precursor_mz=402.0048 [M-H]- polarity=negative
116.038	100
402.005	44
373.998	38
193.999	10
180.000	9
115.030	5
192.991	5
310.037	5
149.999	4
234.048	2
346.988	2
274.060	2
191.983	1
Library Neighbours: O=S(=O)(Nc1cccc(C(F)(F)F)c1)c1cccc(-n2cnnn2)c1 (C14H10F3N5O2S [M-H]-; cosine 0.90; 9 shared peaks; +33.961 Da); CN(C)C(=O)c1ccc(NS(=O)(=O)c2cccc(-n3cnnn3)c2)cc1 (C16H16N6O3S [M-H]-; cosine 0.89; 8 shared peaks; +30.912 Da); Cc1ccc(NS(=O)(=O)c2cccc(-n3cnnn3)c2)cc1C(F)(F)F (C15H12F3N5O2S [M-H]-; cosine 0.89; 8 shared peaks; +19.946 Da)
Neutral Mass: 403.0118
Formula: C14H9ClF3N5O2S
Fragments: 193.999 C7H4ClF3N-
Smiles: O=S(=O)(Nc1ccc(Cl)c(C(F)(F)F)c1)c1cccc(-n2cnnn2)c1
Instrument: Bruker timsTOF Pro 2
Collision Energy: stepped 20/40/60 eV
Ccs: 180.2
